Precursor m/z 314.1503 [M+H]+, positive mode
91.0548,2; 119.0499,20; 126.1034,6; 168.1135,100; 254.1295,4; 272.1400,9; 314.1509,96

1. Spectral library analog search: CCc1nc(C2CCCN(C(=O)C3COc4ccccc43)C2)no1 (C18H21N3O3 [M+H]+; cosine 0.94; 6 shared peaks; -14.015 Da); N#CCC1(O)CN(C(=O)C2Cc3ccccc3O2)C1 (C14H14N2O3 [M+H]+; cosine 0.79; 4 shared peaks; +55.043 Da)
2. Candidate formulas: C10H19N9OS (-1.0 ppm), C17H19N3O3 (+1.2 ppm), C14H20FN3O4 (-2.4 ppm), C16H24ClNO3 (-4.6 ppm), C12H19F4N3O2 (+5.4 ppm); 35 CHNOPSFCl formulas within 10 ppm
3. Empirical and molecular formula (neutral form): C17H19N3O3
4. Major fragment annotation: 272.1400 C15H18N3O2+, 254.1295 C15H16N3O+, 168.1135 C8H14N3O+, 126.1034 C6H12N3+, 119.0499 C8H7O+
5. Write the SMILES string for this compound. Cc1nc(C2CCCN(C(=O)C3COc4ccccc43)C2)no1
6. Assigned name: 1-(2,3-dihydro-1-benzofuran-3-carbonyl)-3-(5-methyl-1,2,4-oxadiazol-3-yl)piperidine
7. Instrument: Bruker timsTOF Pro 2
8. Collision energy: 20 eV
9. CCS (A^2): 167.2
